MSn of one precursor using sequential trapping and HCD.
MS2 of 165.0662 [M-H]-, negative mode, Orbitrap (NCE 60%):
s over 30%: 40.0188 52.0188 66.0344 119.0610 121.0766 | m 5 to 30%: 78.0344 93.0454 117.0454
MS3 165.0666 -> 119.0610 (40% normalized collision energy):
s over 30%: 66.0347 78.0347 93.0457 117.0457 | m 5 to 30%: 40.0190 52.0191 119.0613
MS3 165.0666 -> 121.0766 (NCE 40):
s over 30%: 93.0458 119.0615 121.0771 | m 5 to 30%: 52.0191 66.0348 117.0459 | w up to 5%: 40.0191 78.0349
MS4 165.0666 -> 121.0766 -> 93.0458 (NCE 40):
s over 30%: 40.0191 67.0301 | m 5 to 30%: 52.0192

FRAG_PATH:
C8H9N2O2- -(CH2O2)-> C7H7N2-
C8H9N2O2- -(CO2)-> C7H9N2- -(C2H4)-> C5H5N2-
FORMULA	C8H10N2O2
SMILES	O=C(O)c1n[nH]c2c1CCCC2
